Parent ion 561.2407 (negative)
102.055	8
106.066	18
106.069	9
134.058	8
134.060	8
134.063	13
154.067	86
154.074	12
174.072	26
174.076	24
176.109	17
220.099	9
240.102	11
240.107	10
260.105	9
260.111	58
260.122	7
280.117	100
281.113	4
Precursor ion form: [2M-H]-. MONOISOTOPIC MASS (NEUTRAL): 281.1239. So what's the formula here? C12H18F3NO3. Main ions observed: 280.117 C12H17F3NO3-; 134.060 C8H8NO-; 106.066 C7H8N-; 102.055 C4H8NO2-. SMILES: CC(CNC(=O)C1CCCCC1C(F)(F)F)C(=O)O. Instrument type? Bruker timsTOF Pro 2. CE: 60 eV. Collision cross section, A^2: 218.1.
